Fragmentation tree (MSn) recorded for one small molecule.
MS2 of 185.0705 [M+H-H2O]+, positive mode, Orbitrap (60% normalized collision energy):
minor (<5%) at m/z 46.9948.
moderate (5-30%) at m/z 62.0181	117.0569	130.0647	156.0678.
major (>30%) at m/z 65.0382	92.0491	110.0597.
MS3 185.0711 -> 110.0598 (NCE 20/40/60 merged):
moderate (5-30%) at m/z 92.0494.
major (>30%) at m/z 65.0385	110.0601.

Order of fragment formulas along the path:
C11H9N2O+ -(C5HN)-> C6H8NO+
formula	C11H10N2O2
smiles	n1ccccc1Cn1cccc1C(=O)O
name	1-(pyridin-2-ylmethyl)-1H-pyrrole-2-carboxylic acid
